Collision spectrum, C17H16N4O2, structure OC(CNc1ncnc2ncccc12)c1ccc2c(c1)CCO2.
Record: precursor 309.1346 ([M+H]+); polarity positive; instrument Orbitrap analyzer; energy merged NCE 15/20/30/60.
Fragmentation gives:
#Mass	norm. int.	annotation
91.0539	0.02	C7H7+
115.0539	0.06	C9H7+
117.0695	0.06	C9H9+
120.0552	0.09
132.0552	0.02	C7H6N3+
133.0644	0.12	C9H9O+
145.0644	0.10	C10H9O+
147.0662	0.02	C7H7N4+
172.0755	0.02
237.1022	0.02
247.0866	0.08
262.0975	0.02	C16H12N3O+
264.1133	0.13	C16H14N3O+
291.1249	1.00	C17H15N4O+
309.1347	0.13	C17H17N4O2+
